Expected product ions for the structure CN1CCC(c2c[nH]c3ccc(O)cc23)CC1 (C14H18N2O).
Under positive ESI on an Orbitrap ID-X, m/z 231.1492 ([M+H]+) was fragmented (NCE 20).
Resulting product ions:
98.096 (58), 200.107 (3), 231.150 (100)
